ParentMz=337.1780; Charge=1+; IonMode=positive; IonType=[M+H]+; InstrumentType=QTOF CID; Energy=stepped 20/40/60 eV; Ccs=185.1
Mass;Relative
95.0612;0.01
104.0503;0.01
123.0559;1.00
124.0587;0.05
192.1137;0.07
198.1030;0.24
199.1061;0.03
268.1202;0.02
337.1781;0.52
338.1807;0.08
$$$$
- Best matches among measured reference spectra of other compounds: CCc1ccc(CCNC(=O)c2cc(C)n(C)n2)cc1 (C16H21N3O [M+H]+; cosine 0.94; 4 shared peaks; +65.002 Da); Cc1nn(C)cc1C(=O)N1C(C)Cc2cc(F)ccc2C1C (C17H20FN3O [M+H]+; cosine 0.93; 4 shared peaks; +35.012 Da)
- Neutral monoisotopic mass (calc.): 336.1699
- Possible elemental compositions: C10H22ClFN10 (+1.7 ppm), C18H20N6O (+2.6 ppm), C18H28N2S2 (+4.0 ppm), C13H20F4N6 (+6.4 ppm), C15H26F2N2O2S (+7.2 ppm); 39 CHNOPSFCl formulas within 10 ppm
- Empirical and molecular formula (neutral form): C18H20N6O
- Which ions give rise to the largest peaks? 198.1030 C12H12N3+, 192.1137 C10H14N3O+, 123.0559 C6H7N2O+
- Molecular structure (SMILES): Cc1cc(C(=O)N2CCCC2c2nc(-c3ccccc3)n[nH]2)nn1C
